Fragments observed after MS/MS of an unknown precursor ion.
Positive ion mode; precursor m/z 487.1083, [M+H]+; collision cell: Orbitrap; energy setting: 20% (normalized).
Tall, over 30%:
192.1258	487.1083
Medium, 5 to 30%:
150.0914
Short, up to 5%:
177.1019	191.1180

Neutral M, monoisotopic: 486.1007. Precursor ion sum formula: C20H22F3N4O3S2+. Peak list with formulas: 192.1258 C11H16N2O+; 191.1180 C11H15N2O+; 150.0914 C9H12NO+. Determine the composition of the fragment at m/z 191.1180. C11H15N2O+. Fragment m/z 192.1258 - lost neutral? C9H6F3N2O2S2. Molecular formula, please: C20H21F3N4O3S2. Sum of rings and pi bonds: 11. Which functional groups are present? methoxy; aniline nitrogen; sulfonamide; benzene ring; piperazine; thiophene; pyrazole. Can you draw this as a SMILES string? COc1cccc(N2CCN(S(=O)(=O)c3cc(-c4cc(C(F)(F)F)[nH]n4)sc3C)CC2)c1. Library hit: 1-(3-METHOXYPHENYL)-4-({2-METHYL-5-[5-(TRIFLUOROMETHYL)-1H-PYRAZOL-3-YL]THIOPHEN-3-YL}SULFONYL)PIPERAZINE.
